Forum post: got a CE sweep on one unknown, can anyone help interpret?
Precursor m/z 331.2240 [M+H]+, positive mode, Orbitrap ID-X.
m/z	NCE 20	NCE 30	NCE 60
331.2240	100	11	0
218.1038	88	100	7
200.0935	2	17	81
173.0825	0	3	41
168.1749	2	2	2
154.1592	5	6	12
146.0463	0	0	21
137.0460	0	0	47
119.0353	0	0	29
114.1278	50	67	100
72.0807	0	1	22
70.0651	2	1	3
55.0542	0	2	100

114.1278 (C7H16N+) becomes the base peak at high energy, while 331.2240 (C17H27N6O+) holds that role at low energy.
{"fragments": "218.1038 C10H12N5O+; 200.0935 C10H10N5+; 154.1592 C10H20N+; 146.0463 C6H4N5+; 119.0353 C5H3N4+; 114.1278 C7H16N+; 72.0807 C4H10N+; 55.0542 C4H7+", "formula": "C17H26N6O", "smiles": "CC(C)(CNC(=O)c1ncnc2nc[nH]c12)N1CC(C)CC(C)C1"}
